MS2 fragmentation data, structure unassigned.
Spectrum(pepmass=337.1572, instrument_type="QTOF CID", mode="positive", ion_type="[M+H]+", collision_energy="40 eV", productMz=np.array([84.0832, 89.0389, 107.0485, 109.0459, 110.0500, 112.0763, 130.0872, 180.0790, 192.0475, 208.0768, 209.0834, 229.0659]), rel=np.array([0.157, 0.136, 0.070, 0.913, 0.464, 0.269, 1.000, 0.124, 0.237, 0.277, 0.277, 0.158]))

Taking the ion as [M+H]+, the neutral mass is 337.1572 - 1.0073 = 336.1499 Da.
Taking C17H21FN2O4 from the 52 candidates at 10 ppm (+4.1 ppm error, RDBE 8).
Given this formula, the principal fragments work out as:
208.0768 C11H11FNO2+, loss of C6H11NO2
192.0475 C10H7FNO2+, loss of C7H15NO2
130.0872 C6H12NO2+, loss of C11H10FNO2
112.0763 C6H10NO+, loss of C11H12FNO3
109.0459 C7H6F+, loss of C10H16N2O4; fluorobenzyl
107.0485 C7H7O+, loss of C10H15FN2O3
89.0389 C7H5+, loss of C10H17FN2O4
Fragment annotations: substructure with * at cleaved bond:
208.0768 *C(=O)CN(C)C(=O)Cc1cccc(F)c1
192.0475 *C(=O)CN(*)C(=O)Cc1cccc(F)c1
130.0872 *N1CCCC(C(=O)O)C1
109.0459 *Cc1cccc(F)c1
Identified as CN(CC(=O)N1CCCC(C(=O)O)C1)C(=O)Cc1cccc(F)c1 (molecular formula C17H21FN2O4).
